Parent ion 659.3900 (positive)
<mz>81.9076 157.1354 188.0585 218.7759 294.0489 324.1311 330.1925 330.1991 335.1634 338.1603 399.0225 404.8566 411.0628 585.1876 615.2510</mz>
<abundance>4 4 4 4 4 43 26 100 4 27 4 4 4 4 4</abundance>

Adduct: [2M+H]+
Neutral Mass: 329.1903
Formula: C19H24FN3O
Groups: amide; benzene ring; pyrazole; aryl fluoride
Smiles: C(=O)(NCC1(Cc2ccc(F)cc2)CC1)C(C)c1c(C)n[nH]c1C
Instrument: Bruker timsTOF Pro 2
Collision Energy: 20 eV
Ccs: 247.2
